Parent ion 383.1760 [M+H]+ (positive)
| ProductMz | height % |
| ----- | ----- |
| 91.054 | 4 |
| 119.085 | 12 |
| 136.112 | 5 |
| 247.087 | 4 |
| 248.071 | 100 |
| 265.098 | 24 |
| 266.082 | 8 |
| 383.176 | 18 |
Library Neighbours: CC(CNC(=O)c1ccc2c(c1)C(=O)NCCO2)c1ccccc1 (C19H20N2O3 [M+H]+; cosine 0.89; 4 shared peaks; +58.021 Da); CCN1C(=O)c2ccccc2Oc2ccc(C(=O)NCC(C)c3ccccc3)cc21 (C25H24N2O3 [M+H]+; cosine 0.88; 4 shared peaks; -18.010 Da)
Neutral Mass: 382.1681
Formula: C25H22N2O2
Class: Organoheterocyclic compounds > Quinolines and derivatives
Smiles: CCC(NC(=O)c1c(O)c(-c2ccccc2)nc2ccccc12)c1ccccc1
Name: 3-hydroxy-2-phenyl-N-(1-phenylpropyl)quinoline-4-carboxamide
Instrument: Orbitrap ID-X
Collision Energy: NCE 20%
